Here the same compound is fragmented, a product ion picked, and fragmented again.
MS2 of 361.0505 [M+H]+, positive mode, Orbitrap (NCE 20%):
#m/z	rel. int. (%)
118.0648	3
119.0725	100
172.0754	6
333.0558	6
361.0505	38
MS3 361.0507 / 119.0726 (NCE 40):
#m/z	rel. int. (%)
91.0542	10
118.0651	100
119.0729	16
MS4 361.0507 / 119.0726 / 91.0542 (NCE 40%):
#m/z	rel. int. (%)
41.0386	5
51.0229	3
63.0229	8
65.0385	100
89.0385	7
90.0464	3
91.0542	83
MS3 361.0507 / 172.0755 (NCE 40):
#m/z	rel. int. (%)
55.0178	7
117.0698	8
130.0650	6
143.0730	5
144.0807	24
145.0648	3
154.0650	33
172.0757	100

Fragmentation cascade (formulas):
C18H15Cl2N2O2+, minus C10H6Cl2NO2 gives C8H9N+, minus CH2N gives C7H7+
C18H15Cl2N2O2+, minus C7H5Cl2NO gives C11H10NO+
1. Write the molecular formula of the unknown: C18H14Cl2N2O2
2. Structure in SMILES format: O=C1CC(N2CCc3ccccc32)C(=O)N1c1cc(Cl)cc(Cl)c1
